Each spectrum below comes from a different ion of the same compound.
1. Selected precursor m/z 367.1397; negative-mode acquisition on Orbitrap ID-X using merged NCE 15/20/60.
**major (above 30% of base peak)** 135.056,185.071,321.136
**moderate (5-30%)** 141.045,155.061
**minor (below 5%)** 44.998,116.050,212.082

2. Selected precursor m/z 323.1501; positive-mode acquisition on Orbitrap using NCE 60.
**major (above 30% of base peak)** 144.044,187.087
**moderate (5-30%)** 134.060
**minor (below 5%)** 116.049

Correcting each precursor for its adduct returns 322.1415 from 367.1397 as [M+HCOO]-, 322.1428 from 323.1501 as [M+H]+.
Which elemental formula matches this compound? C18H18N4O2
Major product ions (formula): from the [M+H]+ precursor, 187.087 C11H11N2O+; 144.044 C9H6NO+; 134.060 C8H8NO+
Proposed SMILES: O=C(NCCn1cnc(C2CC2)cc1=O)c1ccc2cc[nH]c2c1
